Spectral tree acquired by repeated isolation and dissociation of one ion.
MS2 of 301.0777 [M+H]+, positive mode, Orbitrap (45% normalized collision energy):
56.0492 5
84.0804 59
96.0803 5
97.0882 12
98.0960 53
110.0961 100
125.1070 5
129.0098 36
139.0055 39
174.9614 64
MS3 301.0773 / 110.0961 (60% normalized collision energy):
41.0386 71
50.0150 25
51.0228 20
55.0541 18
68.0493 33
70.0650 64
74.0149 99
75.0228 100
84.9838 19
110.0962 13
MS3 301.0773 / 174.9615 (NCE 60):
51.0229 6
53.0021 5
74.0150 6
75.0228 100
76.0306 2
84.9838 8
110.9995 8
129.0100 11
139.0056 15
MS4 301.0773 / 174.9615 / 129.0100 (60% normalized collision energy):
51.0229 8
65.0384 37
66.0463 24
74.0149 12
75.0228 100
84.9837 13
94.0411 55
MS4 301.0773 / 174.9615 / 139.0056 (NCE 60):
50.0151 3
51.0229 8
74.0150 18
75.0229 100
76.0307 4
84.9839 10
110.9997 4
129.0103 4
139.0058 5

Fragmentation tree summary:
C13H18ClN2O2S+, minus C6H6ClNO2S gives C7H12N+
C13H18ClN2O2S+, minus C7H14N2 gives C6H4ClO2S+
FORMULA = C13H17ClN2O2S
SMILES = c1ccc(Cl)cc1S(=O)(=O)N1CC(N2CCCC2)C1
